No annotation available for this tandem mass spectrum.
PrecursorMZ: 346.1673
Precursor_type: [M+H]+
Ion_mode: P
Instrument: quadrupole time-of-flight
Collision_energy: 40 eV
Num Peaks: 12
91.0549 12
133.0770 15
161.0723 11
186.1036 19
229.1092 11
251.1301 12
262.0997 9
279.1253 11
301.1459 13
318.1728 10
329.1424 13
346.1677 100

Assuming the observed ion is [M+H]+, M is 346.1673 - 1.0073 = 345.1600 Da.
My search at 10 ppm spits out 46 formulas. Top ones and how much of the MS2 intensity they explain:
C17H20FN5O2 -0.2 ppm, 85%
C20H19N5O +3.1 ppm, 100%
C12H23N7O3S +5.0 ppm, 86%
With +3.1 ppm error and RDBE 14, C20H19N5O fits the fragments better than the alternatives.
How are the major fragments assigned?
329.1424 C20H17N4O+, loss of ammonia (H3N)
186.1036 C11H12N3+, loss of C9H8N2O
161.0723 C9H9N2O+, loss of C11H11N3
133.0770 C8H9N2+, loss of C12H11N3O
91.0549 C7H7+, loss of C13H13N5O; benzyl/tropylium
Interpreted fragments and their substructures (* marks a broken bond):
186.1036 *N(*)c1ccnc(Cc2ccccc2)n1
161.0723 *Cc1nc(C2CC2)nc(O)c1C*
91.0549 *Cc1ccccc1
Assigned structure Oc1nc(C2CC2)nc2c1CN(c1ccnc(Cc3ccccc3)n1)C2; molecular formula C20H19N5O.
